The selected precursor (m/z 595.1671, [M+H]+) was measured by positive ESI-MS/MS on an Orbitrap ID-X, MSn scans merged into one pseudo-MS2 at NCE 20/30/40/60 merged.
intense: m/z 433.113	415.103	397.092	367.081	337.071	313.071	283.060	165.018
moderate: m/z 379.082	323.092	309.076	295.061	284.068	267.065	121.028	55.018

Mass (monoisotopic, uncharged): 594.1585
Which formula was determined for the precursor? C27H31O15+
MS2 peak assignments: 433.113 C21H21O10+; 415.103 C21H19O9+; 337.071 C19H13O6+; 313.071 C17H13O6+; 283.060 C16H11O5+
How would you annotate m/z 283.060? C16H11O5+
Which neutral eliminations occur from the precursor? C6H10O5 (an anhydrohexose) to 433.113; C6H12O6 (a hexose) to 415.103
Molecular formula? C27H30O15
What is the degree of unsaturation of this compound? 13
Chemical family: Flavonoids / Flavonoid glycosides
Identify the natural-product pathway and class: Shikimates and Phenylpropanoids; Flavonoids; Flavones
Groups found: phenol; alcohol; glycoside; benzene ring
Q: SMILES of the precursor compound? O=c1cc(-c2ccc(O)cc2)oc2c(C3OC(CO)C(O)C(O)C3OC3OC(CO)C(O)C(O)C3O)c(O)cc(O)c12
In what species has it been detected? Cannabis sativa, Trollius ledebouri, Adonis aleppica
